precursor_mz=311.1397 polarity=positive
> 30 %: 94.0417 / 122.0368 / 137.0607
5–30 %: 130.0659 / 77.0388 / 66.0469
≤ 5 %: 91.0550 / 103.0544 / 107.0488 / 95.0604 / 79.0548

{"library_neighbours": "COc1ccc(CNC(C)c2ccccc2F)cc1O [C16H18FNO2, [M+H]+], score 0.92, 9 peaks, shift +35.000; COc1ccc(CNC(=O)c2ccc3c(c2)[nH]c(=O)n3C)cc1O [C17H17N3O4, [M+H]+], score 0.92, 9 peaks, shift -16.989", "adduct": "[M+H]+", "neutral_mass": "310.1317", "formula": "C18H18N2O3", "fragments": "137.0607 C8H9O2+; 122.0368 C7H6O2+; 94.0417 C6H6O+", "diagnostic_ions": "107.0488 = hydroxybenzyl, 91.0550 = benzyl/tropylium, 77.0388 = phenyl", "smiles": "COc1cc(CNC(=O)Cn2ccc3ccccc32)ccc1O", "instrument": "Bruker timsTOF Pro 2", "collision_energy": "60 eV", "ccs": "176.3"}
